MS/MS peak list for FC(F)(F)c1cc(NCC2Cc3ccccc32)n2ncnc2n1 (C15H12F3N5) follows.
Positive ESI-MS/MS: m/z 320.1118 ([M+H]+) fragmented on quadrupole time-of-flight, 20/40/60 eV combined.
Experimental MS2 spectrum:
TALL (> 30 %): 91.0543 [C7H7+] 115.0546 [C9H7+] 117.0703 [C9H9+] 320.1120 [C15H13F3N5+]
MEDIUM (5–30 %): 204.0498 [C6H5F3N5+]
